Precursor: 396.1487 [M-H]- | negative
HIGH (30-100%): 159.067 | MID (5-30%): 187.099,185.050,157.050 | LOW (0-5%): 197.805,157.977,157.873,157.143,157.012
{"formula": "C20H23N5O2S", "precursor_ion": "C20H22N5O2S-", "fragments": "187.099 C10H11N4-; 159.067 C8H7N4-; 157.050 C8H5N4-", "groups": "amide, pyridine, thiophene", "name": "N-{3-cyclobutyl-[1,2,4]triazolo[4,3-a]pyridin-6-yl}-3-methyl-2-[(thiophen-2-yl)formamido]butanamide", "smiles": "n12cc(NC(=O)C(NC(=O)c3cccs3)C(C)C)ccc1nnc2C1CCC1", "instrument": "Bruker timsTOF Pro 2", "collision_energy": "60 eV", "ccs": "223.2"}
